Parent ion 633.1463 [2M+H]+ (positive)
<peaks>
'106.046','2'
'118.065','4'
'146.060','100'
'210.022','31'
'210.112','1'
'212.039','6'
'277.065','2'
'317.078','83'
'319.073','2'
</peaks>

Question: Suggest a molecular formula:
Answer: C13H14F2N2O3S
Question: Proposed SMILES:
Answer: O=C1NCCc2ccc(S(=O)(=O)N3CC(F)C(F)C3)cc21
Question: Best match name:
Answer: 7-{[(3R,4S)-3,4-difluoropyrrolidin-1-yl]sulfonyl}-1,2,3,4-tetrahydroisoquinolin-1-one
Question: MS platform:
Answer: Bruker timsTOF Pro 2
Question: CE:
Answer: 60 eV
Question: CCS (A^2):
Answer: 228.8
